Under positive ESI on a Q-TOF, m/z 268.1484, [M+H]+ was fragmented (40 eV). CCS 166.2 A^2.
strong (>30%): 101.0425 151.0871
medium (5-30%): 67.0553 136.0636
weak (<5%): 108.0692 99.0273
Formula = C13H21N3OS
Name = 1-methyl-5-(propan-2-yl)-N-[(thiolan-2-yl)methyl]-1H-pyrazole-3-carboxamide
Smiles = CC(C)c1cc(C(=O)NCC2CCCS2)nn1C
